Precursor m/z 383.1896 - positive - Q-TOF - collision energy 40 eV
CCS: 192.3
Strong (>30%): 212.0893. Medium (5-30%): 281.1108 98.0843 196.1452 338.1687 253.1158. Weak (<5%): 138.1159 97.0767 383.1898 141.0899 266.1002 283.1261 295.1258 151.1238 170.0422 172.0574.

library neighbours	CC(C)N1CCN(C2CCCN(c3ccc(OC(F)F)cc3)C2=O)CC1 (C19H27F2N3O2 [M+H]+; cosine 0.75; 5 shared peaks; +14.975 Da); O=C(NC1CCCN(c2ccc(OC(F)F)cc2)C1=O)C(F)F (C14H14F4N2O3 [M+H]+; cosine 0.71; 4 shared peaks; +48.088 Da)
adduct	[M+H]+
formula	C18H24F2N4O3
fragments	338.1687 C17H22F2N3O2+, 281.1108 C14H15F2N2O2+, 253.1158 C13H15F2N2O+, 212.0893 C11H12F2NO+, 138.1159 C8H14N2+, 98.0843 C5H10N2+, 97.0767 C5H9N2+
smiles	NC(=O)CN1CCN(C2CCCN(c3ccc(OC(F)F)cc3)C2=O)CC1
